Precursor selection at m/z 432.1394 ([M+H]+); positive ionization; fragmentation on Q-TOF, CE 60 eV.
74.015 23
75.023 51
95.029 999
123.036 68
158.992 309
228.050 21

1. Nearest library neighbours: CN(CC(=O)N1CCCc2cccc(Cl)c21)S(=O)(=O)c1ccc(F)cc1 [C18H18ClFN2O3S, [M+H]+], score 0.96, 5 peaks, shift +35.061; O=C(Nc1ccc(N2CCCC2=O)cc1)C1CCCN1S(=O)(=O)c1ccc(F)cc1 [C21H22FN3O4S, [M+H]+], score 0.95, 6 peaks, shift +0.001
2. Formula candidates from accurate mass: C21H22FN3O4S (+1.4 ppm), C20H21N3O8 (-1.7 ppm), C19H24F3N3OS2 (+1.9 ppm), C12H22FN5O11 (+5.0 ppm), C13H23F2N5O7S (+8.1 ppm); 207 CHNOPSFCl formulas within 10 ppm
3. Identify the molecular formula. C21H22FN3O4S
4. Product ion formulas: 158.992 C6H4FO2S+, 95.029 C6H4F+, 75.023 C6H3+
5. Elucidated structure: O=C(Nc1cccc(N2CCCC2=O)c1)C1CCCN1S(=O)(=O)c1ccc(F)cc1
